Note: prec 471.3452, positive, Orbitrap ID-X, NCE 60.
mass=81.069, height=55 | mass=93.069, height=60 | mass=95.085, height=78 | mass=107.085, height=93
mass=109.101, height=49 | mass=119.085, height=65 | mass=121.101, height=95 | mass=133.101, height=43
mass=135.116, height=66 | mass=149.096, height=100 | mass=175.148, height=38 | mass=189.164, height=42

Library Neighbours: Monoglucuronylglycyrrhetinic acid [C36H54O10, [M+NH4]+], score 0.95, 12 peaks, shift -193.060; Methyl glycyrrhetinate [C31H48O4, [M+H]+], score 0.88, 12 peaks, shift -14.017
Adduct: [M+H]+
Candidate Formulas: C23H43FN6O3 (-0.3 ppm), C24H47N4O3P (-1.4 ppm), C30H46O4 (-3.6 ppm); 25 CHNOPSFCl formulas within 5 ppm
Formula: C30H46O4
Fragments: 149.096 C10H13O+; 135.116 C10H15+; 121.101 C9H13+; 107.085 C8H11+; 95.085 C7H11+
Rdbe: 8
Np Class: Terpenoids; Triterpenoids
Groups: carboxylic acid; ketone; alcohol
Smiles: CC1(C(=O)O)CCC2(C)CCC3(C)C(=CC(=O)C4C5(C)CCC(O)C(C)(C)C5CCC43C)C2C1
Main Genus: Glycyrrhiza
